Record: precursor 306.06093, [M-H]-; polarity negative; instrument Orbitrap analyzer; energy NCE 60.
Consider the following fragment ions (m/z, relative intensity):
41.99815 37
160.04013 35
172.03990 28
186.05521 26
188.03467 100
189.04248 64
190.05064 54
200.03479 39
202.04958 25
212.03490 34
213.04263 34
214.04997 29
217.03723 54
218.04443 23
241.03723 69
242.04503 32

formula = C14H13NO7
groups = lactam, phenol, alcohol, benzene ring
smiles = O=C1NC2C(=CC(O)C(O)C2O)c2cc3c(c(O)c21)OCO3
name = Narciclasine
main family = Amaryllidaceae
